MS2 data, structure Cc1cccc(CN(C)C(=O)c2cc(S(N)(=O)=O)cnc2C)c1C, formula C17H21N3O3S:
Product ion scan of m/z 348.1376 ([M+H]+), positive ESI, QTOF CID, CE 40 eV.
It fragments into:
(91.0548, 9%)(C7H7+) (117.0707, 3%)(C9H9+) (119.0862, 100%)(C9H11+) (148.1128, 20%)(C10H14N+) (171.0230, 20%) (199.0177, 35%) (201.0335, 33%) (242.0607, 2%)
CCS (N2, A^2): 178.3
